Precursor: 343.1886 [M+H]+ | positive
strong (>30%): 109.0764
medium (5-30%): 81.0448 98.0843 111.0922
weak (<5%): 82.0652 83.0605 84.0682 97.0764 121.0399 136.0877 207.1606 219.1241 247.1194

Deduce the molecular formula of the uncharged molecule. C17H22N6O2
Structural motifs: tertiary amine, piperazine, furan, imidazole
Elucidated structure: CCn1ccnc1CN1CCN(Cc2nc(-c3ccco3)no2)CC1
Which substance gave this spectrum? 1-[(1-ethyl-1H-imidazol-2-yl)methyl]-4-{[3-(furan-2-yl)-1,2,4-oxadiazol-5-yl]methyl}piperazine
MS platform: Bruker timsTOF Pro 2
Energy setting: 40 eV
Collision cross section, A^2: 180.9
